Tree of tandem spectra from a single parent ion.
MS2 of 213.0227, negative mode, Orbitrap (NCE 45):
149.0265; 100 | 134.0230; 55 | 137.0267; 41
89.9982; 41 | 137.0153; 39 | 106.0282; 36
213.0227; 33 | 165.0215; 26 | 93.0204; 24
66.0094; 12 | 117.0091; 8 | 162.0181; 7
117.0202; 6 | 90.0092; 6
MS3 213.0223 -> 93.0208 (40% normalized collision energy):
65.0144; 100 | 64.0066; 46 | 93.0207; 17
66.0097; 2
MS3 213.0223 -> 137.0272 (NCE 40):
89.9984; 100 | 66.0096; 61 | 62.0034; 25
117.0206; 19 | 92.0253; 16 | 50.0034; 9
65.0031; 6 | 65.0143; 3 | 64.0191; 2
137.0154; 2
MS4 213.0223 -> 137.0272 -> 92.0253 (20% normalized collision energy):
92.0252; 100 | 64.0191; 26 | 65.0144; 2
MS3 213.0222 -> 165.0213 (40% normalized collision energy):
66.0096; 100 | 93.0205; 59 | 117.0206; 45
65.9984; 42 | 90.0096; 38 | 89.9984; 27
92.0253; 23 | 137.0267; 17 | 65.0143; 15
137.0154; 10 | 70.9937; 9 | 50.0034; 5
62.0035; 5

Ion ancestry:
C7H3F2N4O2- -(CHFO)-> C6H2FN4O-
1. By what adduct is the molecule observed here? [M-H]-
2. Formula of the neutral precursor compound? C7H4F2N4O2
3. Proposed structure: O=C(O)c1cnc2ncnn2c1C(F)F
